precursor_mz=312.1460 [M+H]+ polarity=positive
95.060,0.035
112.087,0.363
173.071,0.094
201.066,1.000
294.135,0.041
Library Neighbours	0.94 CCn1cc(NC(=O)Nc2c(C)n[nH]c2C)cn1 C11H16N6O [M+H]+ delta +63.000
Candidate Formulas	C13H26FNO2S2 (-0.6 ppm), C10H23Cl2N7 (-1.5 ppm), C16H17N5O2 (+1.6 ppm), C13H18FN5O3 (-2.1 ppm), C15H22ClN3O2 (-4.3 ppm); 14 CHNOPSFCl formulas within 5 ppm
Formula	C16H17N5O2
Fragments	294.135 C16H16N5O+, 201.066 C11H9N2O2+, 173.071 C10H9N2O+, 112.087 C5H10N3+, 95.060 C5H7N2+
Smiles	c1ccc2[nH]c(CCC(=O)Nc3c(C)n[nH]c3C)nc(=O)c2c1
Instrument	Orbitrap ID-X
Collision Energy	30% (normalized)
